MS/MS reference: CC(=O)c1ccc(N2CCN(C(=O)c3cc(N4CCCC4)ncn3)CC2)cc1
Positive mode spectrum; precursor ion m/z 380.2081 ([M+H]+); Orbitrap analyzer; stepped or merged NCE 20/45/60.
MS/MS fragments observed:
# above 30% of base peak
121.0758, 219.1240 [C11H15N4O+], 380.2073 [C21H26N5O2+]
# 5-30%
108.0441, 175.0978 [C9H11N4+], 337.1661 [C19H21N4O2+], 338.1970 [C19H24N5O+], 362.1973 [C21H24N5O+]
# below 5%
150.0911 [C9H12NO+], 215.1292 [C12H15N4+], 245.1397 [C13H17N4O+], 320.1870 [C19H22N5+]
